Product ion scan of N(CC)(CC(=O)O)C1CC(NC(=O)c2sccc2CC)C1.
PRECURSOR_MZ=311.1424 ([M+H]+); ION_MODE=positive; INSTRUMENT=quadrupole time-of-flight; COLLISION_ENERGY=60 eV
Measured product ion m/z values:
peak_mz = { 139.022, 111.027, 77.039, 97.012, 121.011, 67.055, 123.998, 106.042, 96.003, 82.066, 85.011 };
i = { 1.000, 0.769, 0.387, 0.358, 0.166, 0.124, 0.108, 0.100, 0.086, 0.058, 0.045 };
